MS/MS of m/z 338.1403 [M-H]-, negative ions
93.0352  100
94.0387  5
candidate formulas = C20H21NO4 (+1.5 ppm), C17H22FNO5 (-1.8 ppm), C18H23F2NOS (+2.2 ppm), C11H26N5O3PS (-5.4 ppm), C13H26FN3O2S2 (+7.5 ppm); 46 CHNOPSFCl formulas within 10 ppm
formula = C20H21NO4
smiles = O=C(O)C1CCCN(C(=O)c2ccccc2COc2ccccc2)C1
instrument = Bruker timsTOF Pro 2
collision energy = 60 eV
ccs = 182.0
